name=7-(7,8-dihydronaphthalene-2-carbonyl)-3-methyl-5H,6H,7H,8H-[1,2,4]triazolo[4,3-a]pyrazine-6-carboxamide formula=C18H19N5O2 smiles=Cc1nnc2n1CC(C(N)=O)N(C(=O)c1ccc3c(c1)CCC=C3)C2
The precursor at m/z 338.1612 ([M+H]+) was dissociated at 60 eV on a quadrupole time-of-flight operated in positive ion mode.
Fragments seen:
128.063   100; 129.070   41; 127.055   38; 157.066   32
Ion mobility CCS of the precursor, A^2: 185.2
